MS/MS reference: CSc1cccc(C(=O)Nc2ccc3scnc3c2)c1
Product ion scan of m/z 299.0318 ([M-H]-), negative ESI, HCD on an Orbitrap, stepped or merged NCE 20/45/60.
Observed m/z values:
41.998 (3.7) [CNO-]; 108.003 (35.1) [C6H4S-]; 110.990 (4.1); 123.027 (8.8) [C7H7S-]; 123.998 (4.7); 149.017 (7.4) [C7H5N2S-]; 174.996 (16.6) [C8H3N2OS-]; 283.000 (4.2) [C14H7N2OS2-]; 284.007 (15.7) [C14H8N2OS2-]; 299.032 (100.0) [C15H11N2OS2-]
